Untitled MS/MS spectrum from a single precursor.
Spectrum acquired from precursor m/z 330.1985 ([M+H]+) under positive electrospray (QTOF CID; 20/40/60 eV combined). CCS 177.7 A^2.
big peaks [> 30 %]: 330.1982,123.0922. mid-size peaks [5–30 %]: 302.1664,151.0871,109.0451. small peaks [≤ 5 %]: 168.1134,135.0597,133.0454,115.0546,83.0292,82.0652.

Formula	C19H24FN3O
Smiles	Cc1nn(C)c(C)c1CC(=O)NCC1(c2ccc(F)cc2)CCC1
